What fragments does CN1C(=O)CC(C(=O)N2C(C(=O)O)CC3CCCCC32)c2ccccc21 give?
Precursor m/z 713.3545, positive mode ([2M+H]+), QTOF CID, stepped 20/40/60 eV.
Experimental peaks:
Intense (above 30% of base peak): 357.181 [C20H25N2O4+]. Moderate (5-30%): 124.112 [C8H14N+],160.076 [C10H10NO+],170.118 [C9H16NO2+],311.175 [C19H23N2O2+].
